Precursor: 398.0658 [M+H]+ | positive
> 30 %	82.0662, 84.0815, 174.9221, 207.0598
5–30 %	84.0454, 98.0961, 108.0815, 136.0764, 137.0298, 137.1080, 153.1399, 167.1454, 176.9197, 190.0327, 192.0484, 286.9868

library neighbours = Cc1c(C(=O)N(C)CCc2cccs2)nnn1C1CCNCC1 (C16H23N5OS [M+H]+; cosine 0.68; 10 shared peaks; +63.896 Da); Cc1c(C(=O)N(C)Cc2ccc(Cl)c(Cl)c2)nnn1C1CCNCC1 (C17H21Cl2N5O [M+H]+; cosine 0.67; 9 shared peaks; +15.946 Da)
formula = C15H20BrN5OS
diagnostic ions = 84.0815 = tetrahydropyridinium (piperidine type)
smiles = Cc1c(C(=O)N(C)Cc2csc(Br)c2)nnn1C1CCNCC1
instrument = Bruker timsTOF Pro 2
collision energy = 40 eV
ccs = 184.1
